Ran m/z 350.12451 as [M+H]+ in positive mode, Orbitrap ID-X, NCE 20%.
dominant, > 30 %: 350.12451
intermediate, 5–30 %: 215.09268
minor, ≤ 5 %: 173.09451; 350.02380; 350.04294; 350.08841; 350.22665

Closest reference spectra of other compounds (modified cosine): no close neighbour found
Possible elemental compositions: C10H25ClFN5OS2 (-0.2 ppm), C18H23NO2S2 (+0.6 ppm), C18H15N5O3 (-0.7 ppm), C13H18F3N5OS (-3.4 ppm), C18H18ClF2N3 (+4.3 ppm); 38 CHNOPSFCl formulas within 5 ppm
What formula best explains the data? C18H15N5O3
Fragment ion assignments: 215.09268 C11H11N4O+
Propose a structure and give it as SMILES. Cn1nc(-c2ccncc2)cc1CNC(=O)c1cc(-c2ccco2)on1
